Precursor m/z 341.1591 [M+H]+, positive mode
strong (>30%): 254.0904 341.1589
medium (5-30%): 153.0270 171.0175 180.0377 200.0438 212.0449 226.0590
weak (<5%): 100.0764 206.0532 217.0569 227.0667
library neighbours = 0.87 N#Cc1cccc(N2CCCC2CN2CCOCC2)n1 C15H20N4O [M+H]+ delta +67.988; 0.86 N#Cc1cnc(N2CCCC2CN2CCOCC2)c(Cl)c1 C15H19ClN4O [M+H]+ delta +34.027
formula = C16H19F3N4O
precursor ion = C16H20F3N4O+
rdbe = 8
groups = tertiary amine; nitrile; pyridine; morpholine; pyrrolidine; trifluoromethyl
smiles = N#Cc1ccc(C(F)(F)F)nc1N1CCCC1CN1CCOCC1
instrument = Bruker timsTOF Pro 2
collision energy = 20/40/60 eV combined
ccs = 170.0
